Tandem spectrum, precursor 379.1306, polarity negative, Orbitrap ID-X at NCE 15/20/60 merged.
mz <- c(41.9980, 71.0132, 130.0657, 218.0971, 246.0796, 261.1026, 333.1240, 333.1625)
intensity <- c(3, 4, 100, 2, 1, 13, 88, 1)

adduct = [M+HCOO]-
candidate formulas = C8H21F2N6O4P (-1.8 ppm), C20H18N2O3 (+2.0 ppm), C10H19FN8O2S (-3.5 ppm), C10H25ClFN4O3P (-3.8 ppm), C14H20F2N2O5 (-4.9 ppm); 32 CHNOPSFCl formulas within 5 ppm
formula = C20H18N2O3
precursor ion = C21H19N2O5-
fragments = 333.1240 C20H17N2O3-, 261.1026 C17H13N2O-, 130.0657 C9H8N-
diagnostic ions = 41.9980 = cyanate
smiles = c1ccc2c(c1)C(=O)N(CCC(=O)O)C2c1c(C)[nH]c2ccccc12
